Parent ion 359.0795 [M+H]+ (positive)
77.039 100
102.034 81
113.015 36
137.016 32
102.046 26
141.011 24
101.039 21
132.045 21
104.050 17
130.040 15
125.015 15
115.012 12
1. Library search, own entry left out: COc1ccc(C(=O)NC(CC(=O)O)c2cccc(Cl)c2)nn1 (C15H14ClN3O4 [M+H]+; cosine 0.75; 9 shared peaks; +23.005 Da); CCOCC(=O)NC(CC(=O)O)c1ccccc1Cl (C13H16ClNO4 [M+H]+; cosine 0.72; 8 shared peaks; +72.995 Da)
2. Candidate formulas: C18H15ClN2O4 (+0.5 ppm), C17H18ClF2O2P (+5.9 ppm), C9H16F2N6O3S2 (+8.1 ppm); 139 CHNOPSFCl formulas within 10 ppm
3. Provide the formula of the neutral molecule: C18H15ClN2O4
4. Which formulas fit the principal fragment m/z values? 137.016 C8H6Cl+; 113.015 C6H6Cl+; 102.046 C8H6+; 102.034 C7H4N+; 77.039 C6H5+
5. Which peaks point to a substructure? 125.015 = chlorobenzyl; 77.039 = phenyl
6. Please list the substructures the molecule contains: carboxylic acid, amide, nitrile, benzene ring, aryl chloride
7. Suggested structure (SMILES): N#Cc1ccc(OCC(=O)NC(CC(=O)O)c2ccccc2Cl)cc1
8. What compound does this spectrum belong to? 3-(2-chlorophenyl)-3-[2-(4-cyanophenoxy)acetamido]propanoic acid
9. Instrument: Bruker timsTOF Pro 2
10. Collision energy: 60 eV
11. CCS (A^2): 182.6
